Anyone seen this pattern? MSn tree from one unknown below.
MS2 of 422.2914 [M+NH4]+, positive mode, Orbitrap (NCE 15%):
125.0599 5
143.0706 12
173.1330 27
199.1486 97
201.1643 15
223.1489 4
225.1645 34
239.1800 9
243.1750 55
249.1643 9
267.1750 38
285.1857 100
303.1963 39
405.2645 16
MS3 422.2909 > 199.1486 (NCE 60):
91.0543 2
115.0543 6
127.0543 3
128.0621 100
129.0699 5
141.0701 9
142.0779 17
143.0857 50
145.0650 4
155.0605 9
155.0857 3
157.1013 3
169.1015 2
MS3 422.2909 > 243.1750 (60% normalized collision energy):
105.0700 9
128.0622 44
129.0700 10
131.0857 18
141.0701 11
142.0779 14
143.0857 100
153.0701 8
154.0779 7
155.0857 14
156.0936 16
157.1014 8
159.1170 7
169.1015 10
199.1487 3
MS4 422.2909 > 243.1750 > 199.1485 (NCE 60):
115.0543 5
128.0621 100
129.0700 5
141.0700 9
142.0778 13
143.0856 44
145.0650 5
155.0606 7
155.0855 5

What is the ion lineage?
C24H40NO5+ -(C9H21NO5)-> C15H19+
C24H40NO5+ -(C7H17NO4)-> C17H23O+ -(C2H4O)-> C15H19+
Based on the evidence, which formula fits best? C24H36O5. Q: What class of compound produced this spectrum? Organoheterocyclic compounds > Lactones > Delta valerolactones. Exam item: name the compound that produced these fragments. lovastatin. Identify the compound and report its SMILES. O1C(=O)CC(O)CC1CCC1C(C)C=CC2=CC(C)CC(OC(=O)C(C)CC)C21.
